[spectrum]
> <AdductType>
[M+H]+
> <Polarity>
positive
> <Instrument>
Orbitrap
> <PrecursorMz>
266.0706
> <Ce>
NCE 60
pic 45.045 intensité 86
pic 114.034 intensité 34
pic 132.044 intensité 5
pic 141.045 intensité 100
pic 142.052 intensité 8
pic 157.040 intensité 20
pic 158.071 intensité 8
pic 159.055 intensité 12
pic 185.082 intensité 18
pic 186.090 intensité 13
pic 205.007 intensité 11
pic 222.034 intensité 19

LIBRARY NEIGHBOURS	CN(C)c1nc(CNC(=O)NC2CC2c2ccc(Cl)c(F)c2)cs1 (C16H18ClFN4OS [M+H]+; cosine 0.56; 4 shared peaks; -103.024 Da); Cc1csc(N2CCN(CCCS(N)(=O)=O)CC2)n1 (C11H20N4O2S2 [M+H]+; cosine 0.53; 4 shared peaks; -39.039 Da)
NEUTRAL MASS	265.0633
CANDIDATE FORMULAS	C10H11N5O2S (-0.1 ppm), C8H13FN3O4P (+2.1 ppm), C18H7N3 (-2.5 ppm); 15 CHNOPSFCl formulas within 5 ppm
FORMULA	C10H11N5O2S
FRAGMENTS	186.090 C10H10N4+; 185.082 C10H9N4+
CLASS	Benzenoids > Benzene and substituted derivatives > Benzenesulfonamides
SMILES	N(c1ccc(S(N)(=O)=O)cc1)c1cc(N)ncn1
NAME	4-[(6-AMINO-4-PYRIMIDINYL)AMINO]BENZENESULFONAMIDE
